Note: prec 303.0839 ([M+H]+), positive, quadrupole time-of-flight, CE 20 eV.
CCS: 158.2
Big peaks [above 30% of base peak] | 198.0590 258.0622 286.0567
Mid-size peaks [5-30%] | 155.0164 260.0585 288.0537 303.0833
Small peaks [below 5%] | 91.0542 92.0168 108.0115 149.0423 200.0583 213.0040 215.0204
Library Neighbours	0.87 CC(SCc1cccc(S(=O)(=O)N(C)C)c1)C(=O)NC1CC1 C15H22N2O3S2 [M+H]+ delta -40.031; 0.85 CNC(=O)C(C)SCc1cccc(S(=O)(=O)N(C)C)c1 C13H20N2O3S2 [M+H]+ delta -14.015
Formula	C12H18N2O3S2
Smiles	CC(SCc1cccc(S(=O)(=O)N(C)C)c1)C(N)=O
